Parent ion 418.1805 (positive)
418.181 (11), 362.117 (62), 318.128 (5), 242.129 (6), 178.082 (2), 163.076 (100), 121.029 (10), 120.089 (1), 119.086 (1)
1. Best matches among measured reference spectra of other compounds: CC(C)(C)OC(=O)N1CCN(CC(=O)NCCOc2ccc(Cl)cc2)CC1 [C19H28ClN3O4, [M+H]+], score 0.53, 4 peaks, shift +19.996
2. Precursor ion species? [M+H]+
3. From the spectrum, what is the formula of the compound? C21H27N3O4S
4. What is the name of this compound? autogramin-2
5. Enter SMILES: CC(C)Oc1ccc(C(=O)Nc2nc3c(s2)CN(C(=O)OC(C)(C)C)CC3)cc1
6. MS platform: Orbitrap ID-X
7. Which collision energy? NCE 20
